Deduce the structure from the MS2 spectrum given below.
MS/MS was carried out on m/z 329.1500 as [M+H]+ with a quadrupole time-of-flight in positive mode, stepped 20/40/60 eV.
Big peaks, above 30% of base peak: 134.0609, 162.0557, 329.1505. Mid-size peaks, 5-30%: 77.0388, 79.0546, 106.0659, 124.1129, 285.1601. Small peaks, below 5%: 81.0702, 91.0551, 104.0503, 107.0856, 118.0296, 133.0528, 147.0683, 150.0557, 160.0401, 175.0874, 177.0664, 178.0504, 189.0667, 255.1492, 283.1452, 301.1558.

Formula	C18H20N2O4
Smiles	Cc1ccc2oc(C(=O)N3C(C(=O)O)CC4CCCCC43)cc2n1
